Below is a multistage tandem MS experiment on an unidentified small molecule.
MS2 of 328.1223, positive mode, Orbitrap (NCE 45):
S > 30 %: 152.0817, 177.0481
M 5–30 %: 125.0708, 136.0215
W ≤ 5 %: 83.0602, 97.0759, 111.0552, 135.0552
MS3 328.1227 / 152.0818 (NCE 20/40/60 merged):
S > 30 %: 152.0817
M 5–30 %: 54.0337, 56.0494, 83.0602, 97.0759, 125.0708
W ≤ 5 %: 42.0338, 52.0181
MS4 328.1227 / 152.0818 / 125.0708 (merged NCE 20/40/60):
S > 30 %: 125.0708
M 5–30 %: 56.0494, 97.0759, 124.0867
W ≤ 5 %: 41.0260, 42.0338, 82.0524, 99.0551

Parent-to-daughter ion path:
C16H18N5OS+, minus C9H8N2S gives C7H10N3O+, minus CHN gives C6H9N2O+
Adduct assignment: [M+H]+
Neutral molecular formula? C16H17N5OS
SMILES: C1CN(c2nsc3ccccc23)CCN1c1nccnc1OC
